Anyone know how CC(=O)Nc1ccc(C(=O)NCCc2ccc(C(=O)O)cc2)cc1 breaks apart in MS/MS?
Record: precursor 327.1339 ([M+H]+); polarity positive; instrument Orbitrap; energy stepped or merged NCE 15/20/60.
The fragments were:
BIG PEAKS [>30%]: 120.044,131.049,162.055,327.134
MID-SIZE PEAKS [5-30%]: 79.054,95.049,103.054,105.070
